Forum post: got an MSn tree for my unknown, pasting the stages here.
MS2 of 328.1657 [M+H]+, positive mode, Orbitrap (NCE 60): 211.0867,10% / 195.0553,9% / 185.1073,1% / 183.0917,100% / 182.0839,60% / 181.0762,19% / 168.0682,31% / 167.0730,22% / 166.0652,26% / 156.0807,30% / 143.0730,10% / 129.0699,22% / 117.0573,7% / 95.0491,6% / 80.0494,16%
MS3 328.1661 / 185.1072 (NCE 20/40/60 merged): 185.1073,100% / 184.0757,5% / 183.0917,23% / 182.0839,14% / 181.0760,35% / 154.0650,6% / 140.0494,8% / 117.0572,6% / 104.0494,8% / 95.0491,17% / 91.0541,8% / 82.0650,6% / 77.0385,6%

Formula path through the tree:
C18H22N3O3+, minus C6H9NO3 gives C12H13N2+
{"formula": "C18H21N3O3", "smiles": "O=C(NCC1COCCO1)c1cnn(-c2ccccc2)c1C1CC1"}
